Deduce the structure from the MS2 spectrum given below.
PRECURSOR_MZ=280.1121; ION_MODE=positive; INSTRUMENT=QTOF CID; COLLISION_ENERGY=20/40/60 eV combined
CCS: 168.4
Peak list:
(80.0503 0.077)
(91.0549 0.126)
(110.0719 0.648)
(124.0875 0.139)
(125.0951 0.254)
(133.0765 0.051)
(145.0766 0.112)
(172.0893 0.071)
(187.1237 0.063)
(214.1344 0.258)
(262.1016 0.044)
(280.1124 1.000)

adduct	[M+H]+
neutral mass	279.1041
precursor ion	C13H18N3O2S+
fragments	124.0875 C6H10N3+; 110.0719 C5H8N3+; 91.0549 C7H7+
formula	C13H17N3O2S
rdbe	7
groups	sulfonamide; benzene ring; pyrazole
smiles	[nH]1nc(C(C)C)cc1NS(=O)(=O)c1ccc(C)cc1
